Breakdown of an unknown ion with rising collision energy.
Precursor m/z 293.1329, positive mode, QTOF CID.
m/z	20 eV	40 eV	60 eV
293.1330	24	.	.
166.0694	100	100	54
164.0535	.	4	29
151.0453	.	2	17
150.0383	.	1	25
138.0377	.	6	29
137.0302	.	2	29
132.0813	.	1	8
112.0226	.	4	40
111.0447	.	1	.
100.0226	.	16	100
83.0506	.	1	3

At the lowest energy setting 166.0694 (C9H12NS+) is the base peak; at the highest, 100.0226 (C4H6NS+) is.
What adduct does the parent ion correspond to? [M+H]+. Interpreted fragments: 166.0694 C9H12NS+, 164.0535 C9H10NS+, 151.0453 C8H9NS+, 150.0383 C8H8NS+, 138.0377 C7H8NS+, 137.0302 C7H7NS+, 112.0226 C5H6NS+, 100.0226 C4H6NS+. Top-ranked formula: C15H20N2O2S. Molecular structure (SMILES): Cc1csc(C2(NC(=O)C34COCC3C4)CCCC2)n1. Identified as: rac-(1R,5R)-N-[1-(4-methyl-1,3-thiazol-2-yl)cyclopentyl]-3-oxabicyclo[3.1.0]hexane-1-carboxamide.
